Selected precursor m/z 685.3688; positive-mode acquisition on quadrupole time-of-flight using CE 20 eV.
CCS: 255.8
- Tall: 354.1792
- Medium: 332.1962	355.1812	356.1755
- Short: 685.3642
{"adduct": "[2M+Na]+", "neutral_mass": "331.1896", "formula": "C18H25N3O3"}
